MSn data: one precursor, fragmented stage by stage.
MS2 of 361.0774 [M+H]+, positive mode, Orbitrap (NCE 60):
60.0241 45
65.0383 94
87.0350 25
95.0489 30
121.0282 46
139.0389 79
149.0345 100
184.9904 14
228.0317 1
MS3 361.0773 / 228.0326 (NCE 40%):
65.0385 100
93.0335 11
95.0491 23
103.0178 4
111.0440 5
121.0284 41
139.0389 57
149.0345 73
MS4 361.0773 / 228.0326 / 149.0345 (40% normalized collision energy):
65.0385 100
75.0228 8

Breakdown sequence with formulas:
C13H15F2N4O4S+, minus C4H5F2N3 gives C9H10NO4S+
Top-ranked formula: C13H14F2N4O4S. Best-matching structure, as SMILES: CN(Cc1ncnn1CC(F)F)S(=O)(=O)c1ccc(C(=O)O)cc1.
